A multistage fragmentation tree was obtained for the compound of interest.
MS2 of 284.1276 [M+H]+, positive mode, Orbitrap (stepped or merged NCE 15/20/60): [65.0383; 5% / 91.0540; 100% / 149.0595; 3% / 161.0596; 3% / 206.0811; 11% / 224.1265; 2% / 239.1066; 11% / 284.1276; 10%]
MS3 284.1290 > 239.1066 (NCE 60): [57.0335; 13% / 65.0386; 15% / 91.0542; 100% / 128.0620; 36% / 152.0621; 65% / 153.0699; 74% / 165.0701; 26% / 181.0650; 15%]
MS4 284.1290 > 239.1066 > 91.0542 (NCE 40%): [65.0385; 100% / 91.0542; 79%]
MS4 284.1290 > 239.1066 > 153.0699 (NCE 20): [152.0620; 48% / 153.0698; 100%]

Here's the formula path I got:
C17H18NO3+ -(CH3NO)-> C16H15O2+ -(C9H8O2)-> C7H7+
What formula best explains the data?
C17H17NO3
Resolved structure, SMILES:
c12ccccc1OC(C)C(C(=O)NCc1ccccc1)O2
